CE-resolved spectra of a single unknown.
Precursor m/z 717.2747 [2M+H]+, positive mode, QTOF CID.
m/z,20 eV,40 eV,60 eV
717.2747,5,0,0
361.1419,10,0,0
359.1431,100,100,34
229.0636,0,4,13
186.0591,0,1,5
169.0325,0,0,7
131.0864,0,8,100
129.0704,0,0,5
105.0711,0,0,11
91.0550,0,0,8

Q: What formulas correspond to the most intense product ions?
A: 229.0636 C9H13N2O3S+; 131.0864 C10H11+; 105.0711 C8H9+
Q: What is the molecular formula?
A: C19H22N2O3S
Q: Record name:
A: 1-[(4-methanesulfonylphenyl)methyl]-3-(3-phenylcyclobutyl)urea
Q: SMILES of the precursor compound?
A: c1(C2CC(NC(=O)NCc3ccc(S(C)(=O)=O)cc3)C2)ccccc1
